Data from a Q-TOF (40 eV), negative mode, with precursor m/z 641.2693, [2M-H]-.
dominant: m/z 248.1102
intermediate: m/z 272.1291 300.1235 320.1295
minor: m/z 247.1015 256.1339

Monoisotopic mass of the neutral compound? 321.1376. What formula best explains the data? C17H20FNO4. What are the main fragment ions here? 300.1235 C17H18NO4-, 272.1291 C16H18NO3-. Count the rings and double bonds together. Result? 8. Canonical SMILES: O=C(O)C(C)Oc1ccc(NC(=O)CC2=CCCCC2)cc1F.
